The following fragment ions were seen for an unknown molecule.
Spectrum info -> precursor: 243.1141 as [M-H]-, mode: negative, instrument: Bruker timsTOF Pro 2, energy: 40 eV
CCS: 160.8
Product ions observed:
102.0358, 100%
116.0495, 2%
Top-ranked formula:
C14H16N2O2
2D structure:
N#Cc1ccc(CNC(=O)C2CCOCC2)cc1
